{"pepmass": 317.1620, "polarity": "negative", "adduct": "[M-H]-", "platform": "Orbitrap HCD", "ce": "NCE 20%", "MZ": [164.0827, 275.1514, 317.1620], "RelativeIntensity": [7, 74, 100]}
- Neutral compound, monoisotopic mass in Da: 318.1692
- What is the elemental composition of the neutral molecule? C16H22N4O3
- Substructures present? amide; pyridine; piperidine
- Deduced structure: CC(=O)N1CCCC(C(=O)Nc2cc(C(=O)N(C)C)ccn2)C1
